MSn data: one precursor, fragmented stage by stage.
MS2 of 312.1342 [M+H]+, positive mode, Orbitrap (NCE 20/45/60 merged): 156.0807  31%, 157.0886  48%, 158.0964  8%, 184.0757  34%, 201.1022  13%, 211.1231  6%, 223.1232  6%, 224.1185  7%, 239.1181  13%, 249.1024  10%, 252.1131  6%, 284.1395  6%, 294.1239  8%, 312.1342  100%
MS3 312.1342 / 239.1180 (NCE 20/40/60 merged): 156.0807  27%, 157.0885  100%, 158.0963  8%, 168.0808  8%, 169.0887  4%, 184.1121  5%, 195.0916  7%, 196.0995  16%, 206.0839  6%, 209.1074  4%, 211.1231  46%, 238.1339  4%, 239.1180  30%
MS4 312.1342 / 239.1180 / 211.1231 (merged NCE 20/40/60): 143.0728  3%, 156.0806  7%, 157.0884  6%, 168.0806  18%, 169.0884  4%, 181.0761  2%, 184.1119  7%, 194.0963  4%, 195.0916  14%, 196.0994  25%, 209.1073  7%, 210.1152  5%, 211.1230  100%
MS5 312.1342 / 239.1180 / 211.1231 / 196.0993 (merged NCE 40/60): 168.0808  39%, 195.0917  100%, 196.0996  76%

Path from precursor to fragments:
C17H18N3O3+, minus C2H3NO2 gives C15H15N2O+, minus CO gives C14H15N2+, minus CH3 gives C13H12N2+
Chemical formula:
C17H17N3O3
Identify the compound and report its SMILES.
Cc1ccc2nc(C)cc(C(=O)NC3CCC(=O)NC3=O)c2c1
